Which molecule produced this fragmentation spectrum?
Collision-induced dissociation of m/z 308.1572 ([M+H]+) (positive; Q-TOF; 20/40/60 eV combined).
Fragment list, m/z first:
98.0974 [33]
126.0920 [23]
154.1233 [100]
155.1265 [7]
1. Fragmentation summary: 154.1233 C9H16NO+, 126.0920 C7H12NO+, 98.0974 C6H12N+
2. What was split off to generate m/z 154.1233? C7H4F2N2
3. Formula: C16H19F2N3O
4. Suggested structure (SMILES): O=C1CCCCCN1CCCNc1c(F)cc(C#N)cc1F
5. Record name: 3,5-difluoro-4-{[3-(2-oxoazepan-1-yl)propyl]amino}benzonitrile
